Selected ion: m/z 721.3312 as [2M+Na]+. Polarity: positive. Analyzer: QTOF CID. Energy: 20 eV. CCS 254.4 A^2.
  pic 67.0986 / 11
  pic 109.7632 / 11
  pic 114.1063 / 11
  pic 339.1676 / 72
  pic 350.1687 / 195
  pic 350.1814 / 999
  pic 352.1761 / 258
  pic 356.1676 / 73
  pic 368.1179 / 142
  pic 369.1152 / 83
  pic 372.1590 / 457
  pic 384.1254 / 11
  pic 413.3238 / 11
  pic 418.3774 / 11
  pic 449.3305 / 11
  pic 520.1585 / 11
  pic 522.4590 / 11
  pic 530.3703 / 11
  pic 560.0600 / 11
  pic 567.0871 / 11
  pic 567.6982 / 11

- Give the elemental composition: C19H27NO3S
- Top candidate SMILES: CC(C)(CS(C)(=O)=O)C(=O)N1CC(c2ccccc2)C2(CCC2)C1
